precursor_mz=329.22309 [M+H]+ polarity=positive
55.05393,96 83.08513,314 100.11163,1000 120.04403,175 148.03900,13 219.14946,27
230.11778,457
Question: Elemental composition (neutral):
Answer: C20H28N2O2
Question: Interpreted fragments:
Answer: 230.11778 C14H16NO2+, 120.04403 C7H6NO+, 100.11163 C6H14N+, 83.08513 C6H11+, 55.05393 C4H7+
Question: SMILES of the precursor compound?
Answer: CC1CCN(C(=O)c2ccccc2NC(=O)C2CCCCC2)CC1
Question: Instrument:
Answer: Orbitrap ID-X
Question: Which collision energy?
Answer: merged NCE 15/20/60
